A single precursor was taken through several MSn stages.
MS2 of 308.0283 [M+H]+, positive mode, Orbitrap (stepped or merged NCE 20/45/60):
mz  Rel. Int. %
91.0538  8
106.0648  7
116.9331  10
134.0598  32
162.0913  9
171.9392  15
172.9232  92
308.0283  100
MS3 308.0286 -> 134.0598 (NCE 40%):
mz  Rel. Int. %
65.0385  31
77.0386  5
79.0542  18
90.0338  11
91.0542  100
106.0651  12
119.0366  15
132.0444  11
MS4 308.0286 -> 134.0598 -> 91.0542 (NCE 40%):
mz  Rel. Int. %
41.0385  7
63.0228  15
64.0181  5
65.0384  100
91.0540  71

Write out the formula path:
C14H15BrNO2+ -(C6H7BrO)-> C8H8NO+ -(CHNO)-> C7H7+
FORMULA	C14H14BrNO2
SMILES	c1c(C)cccc1N(CC)C(=O)c1ccc(Br)o1
